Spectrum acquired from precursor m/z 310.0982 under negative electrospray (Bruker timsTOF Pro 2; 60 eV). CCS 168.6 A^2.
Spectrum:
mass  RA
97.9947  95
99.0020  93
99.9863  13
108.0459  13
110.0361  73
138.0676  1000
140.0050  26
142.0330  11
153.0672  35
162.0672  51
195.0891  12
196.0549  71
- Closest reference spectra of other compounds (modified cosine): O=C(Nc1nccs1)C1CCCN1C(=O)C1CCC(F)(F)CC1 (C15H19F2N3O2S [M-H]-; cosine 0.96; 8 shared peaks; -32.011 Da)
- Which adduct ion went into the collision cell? [M-H]-
- Neutral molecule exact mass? 311.1052
- Formulas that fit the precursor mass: C12H17N5O3S (+0.9 ppm), C9H15F2N5O5 (+4.3 ppm), C10H16F3N5OS (+8.7 ppm), C12H22FNO3S2 (+9.5 ppm); 42 CHNOPSFCl formulas within 10 ppm
- Give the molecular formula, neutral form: C12H17N5O3S
- What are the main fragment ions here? 138.0676 C6H8N3O-; 99.0020 C3H3N2S-; 97.9947 C3H2N2S-
- Connectivity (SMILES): CNC(=O)NCC(=O)N1CCCC1C(=O)Nc1nccs1
- Library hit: 1-{2-[(methylcarbamoyl)amino]acetyl}-N-(1,3-thiazol-2-yl)pyrrolidine-2-carboxamide
